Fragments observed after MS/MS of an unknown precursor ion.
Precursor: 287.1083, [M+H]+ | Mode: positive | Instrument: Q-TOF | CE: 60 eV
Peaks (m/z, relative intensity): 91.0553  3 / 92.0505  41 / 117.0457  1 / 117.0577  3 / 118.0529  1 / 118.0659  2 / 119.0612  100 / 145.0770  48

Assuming [M+H]+, subtracting the adduct gives 287.1083 - 1.0073 = 286.1010 Da for the neutral.
Accurate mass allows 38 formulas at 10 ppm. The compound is C13H14N6S (+3.3 ppm, 10 rings plus double bonds).
Key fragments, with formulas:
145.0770 C9H9N2+, loss of C4H6N4S
119.0612 C7H7N2+, loss of C6H8N4S
Best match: 2-[({8-methylimidazo[1,2-a]pyridin-2-yl}methyl)sulfanyl]pyrimidine-4,6-diamine (C13H14N6S), SMILES Cc1cccn2cc(CSc3nc(N)cc(N)n3)nc12
